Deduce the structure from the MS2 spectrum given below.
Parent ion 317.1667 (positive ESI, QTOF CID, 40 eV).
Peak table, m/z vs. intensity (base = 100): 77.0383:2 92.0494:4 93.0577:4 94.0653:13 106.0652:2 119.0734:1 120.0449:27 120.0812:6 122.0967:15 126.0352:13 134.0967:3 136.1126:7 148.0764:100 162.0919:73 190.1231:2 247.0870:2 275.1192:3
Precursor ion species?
[M+H]+
Give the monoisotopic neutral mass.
316.1587
What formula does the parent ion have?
C18H22FN2O2+
Assign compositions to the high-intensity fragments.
126.0352 C6H5FNO+, 122.0967 C8H12N+, 120.0449 C7H6NO+
Composition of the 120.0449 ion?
C7H6NO+
Identify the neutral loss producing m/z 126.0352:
C12H17NO
Anything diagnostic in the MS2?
77.0383 = phenyl
What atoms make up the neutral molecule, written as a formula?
C18H21FN2O2
Calculate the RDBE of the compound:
9
Functional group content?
amide; phenol; aniline nitrogen; benzene ring; aryl fluoride
Inferred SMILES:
CCCN(CC)c1ccc(C(=O)Nc2ccc(O)cc2F)cc1
Structure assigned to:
4-[ethyl(propyl)amino]-N-(2-fluoro-4-hydroxyphenyl)benzamide
